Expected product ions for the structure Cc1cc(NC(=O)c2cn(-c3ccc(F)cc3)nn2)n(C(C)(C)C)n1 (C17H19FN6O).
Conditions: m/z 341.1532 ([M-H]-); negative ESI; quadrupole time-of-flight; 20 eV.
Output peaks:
m/z | intensity | label
:-: | :-: | :-:
97.0777 | 7 | 
134.0416 | 100 | 
152.1191 | 12 | C8H14N3-
176.1195 | 87 | 
228.0815 | 7 | 
229.0894 | 35 | 
285.1524 | 30 | 
313.1480 | 22 | 
